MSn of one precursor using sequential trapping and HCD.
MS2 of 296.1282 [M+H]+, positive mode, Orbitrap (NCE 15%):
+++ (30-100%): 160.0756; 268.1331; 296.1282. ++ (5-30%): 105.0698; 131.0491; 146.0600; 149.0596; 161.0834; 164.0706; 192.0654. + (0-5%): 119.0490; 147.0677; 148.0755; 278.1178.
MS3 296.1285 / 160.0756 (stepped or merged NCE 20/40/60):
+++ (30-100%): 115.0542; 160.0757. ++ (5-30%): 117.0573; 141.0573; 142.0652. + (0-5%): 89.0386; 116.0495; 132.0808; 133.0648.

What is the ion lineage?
C18H18NO3+, minus C8H8O2 gives C10H10NO+
- Which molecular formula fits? C18H17NO3
- Assigned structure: O=C(O)c1ccc(CCNC(=O)C2Cc3ccccc32)cc1
